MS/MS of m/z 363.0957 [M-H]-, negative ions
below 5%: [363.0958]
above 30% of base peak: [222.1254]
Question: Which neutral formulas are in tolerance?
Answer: C23H18ClFO (-0.1 ppm), C16H20N4O2S2 (+0.6 ppm), C9H23ClFN6O2PS (+4.5 ppm); 130 CHNOPSFCl formulas within 10 ppm
Question: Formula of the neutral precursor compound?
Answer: C16H20N4O2S2
Question: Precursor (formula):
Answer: C16H19N4O2S2-
Question: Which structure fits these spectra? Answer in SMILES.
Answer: CC(C)C(=O)N1CCC(C(=O)Nc2nc(-c3cccs3)ns2)CC1
Question: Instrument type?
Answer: Bruker timsTOF Pro 2
Question: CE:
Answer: 40 eV
Question: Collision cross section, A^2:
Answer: 194.2
